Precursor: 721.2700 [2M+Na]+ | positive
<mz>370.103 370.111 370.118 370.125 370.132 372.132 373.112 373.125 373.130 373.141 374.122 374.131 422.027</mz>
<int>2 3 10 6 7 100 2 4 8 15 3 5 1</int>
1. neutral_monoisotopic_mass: 349.1402
2. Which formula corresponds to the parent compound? C18H18F3N3O
3. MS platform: Bruker timsTOF Pro 2
4. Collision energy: 60 eV
5. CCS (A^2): 253.1
